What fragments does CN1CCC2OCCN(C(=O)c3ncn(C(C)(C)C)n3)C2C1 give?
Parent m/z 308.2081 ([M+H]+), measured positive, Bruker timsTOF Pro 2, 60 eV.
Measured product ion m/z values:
>30%	95.0355 [C3H3N4+] / 96.0195 [C3H2N3O+] / 96.0811 [C6H10N+] / 139.0618 [C5H7N4O+]
5-30%	80.0500 [C5H6N+] / 81.0579 [C5H7N+] / 94.0653 [C6H8N+] / 111.0919 [C6H11N2+]
